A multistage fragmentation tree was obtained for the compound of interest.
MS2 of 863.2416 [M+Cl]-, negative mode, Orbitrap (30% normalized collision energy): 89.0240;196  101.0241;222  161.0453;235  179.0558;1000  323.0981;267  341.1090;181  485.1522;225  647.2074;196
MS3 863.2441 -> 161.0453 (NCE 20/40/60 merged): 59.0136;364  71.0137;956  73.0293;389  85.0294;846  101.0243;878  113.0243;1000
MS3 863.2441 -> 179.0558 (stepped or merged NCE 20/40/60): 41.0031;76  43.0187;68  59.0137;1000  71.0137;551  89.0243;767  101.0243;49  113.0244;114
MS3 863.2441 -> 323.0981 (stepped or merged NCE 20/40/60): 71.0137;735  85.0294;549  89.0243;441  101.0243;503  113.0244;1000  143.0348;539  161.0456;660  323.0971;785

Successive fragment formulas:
C30H52ClO26- -(C24H43ClO21)-> C6H9O5-
C30H52ClO26- -(C24H41ClO20)-> C6H11O6-
C30H52ClO26- -(C18H33ClO16)-> C12H19O10-
Candidate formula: C30H52O26
npclassifier: Carbohydrates / Saccharides
Elucidated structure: OCC1OC(OC2(COC3(COC4(COC5(CO)OC(CO)C(O)C5O)OC(CO)C(O)C4O)OC(CO)C(O)C3O)OC(CO)C(O)C2O)C(O)C(O)C1O
What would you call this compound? 1F-Fructofuranosylnystose
